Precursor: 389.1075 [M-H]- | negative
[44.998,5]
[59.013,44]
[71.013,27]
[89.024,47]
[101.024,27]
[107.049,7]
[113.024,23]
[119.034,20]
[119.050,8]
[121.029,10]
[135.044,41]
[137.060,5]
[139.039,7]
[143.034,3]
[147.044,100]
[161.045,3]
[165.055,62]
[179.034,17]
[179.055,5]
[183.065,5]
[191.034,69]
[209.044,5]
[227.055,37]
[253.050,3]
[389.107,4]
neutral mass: 390.1162
candidate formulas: C12H20FN8O2PS (-1.0 ppm), C16H22O11 (-3.7 ppm), C10H21ClF2N8O2S (-4.4 ppm); 77 CHNOPSFCl formulas within 5 ppm
formula: C16H22O11
fragments: 227.055 C10H11O6-, 191.034 C10H7O4-, 165.055 C9H9O3-, 147.044 C9H7O2-, 135.044 C8H7O2-, 89.024 C3H5O3-, 71.013 C3H3O2-, 59.013 C2H3O2-
neutral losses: C6H10O5 (an anhydrohexose) to 227.055
class: Lipids and lipid-like molecules > Prenol lipids
smiles: O=C(O)C1=COC(OC2OC(CO)C(O)C(O)C2O)C2C1C=CC2(O)CO
name: Monotropein
reported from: Pyrola elliptica, Galium mollugo, Pyrola japonica and 17 more
instrument: Orbitrap ID-X
collision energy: NCE 30%
